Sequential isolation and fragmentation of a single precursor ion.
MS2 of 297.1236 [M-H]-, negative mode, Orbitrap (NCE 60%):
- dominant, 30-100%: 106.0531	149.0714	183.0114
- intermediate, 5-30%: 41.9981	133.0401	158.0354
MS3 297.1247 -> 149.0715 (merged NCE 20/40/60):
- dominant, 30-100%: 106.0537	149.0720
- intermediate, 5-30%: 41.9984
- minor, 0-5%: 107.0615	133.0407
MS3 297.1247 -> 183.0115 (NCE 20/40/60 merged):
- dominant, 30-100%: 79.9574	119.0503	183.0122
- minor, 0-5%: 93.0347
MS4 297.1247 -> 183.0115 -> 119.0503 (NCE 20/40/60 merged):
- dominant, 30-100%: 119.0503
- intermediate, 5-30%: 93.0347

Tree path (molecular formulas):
C17H17N2O3- -(C9H8O2)-> C8H9N2O-
Question: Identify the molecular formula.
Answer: C17H18N2O3
Question: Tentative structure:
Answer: c1cc(NC(=O)COCc2ccccc2)ccc1NC(C)=O
